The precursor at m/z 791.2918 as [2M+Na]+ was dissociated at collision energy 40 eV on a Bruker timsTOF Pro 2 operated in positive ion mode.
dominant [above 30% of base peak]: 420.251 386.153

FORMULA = C21H24N2O3S
PRECURSOR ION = C42H48N4NaO6S2+
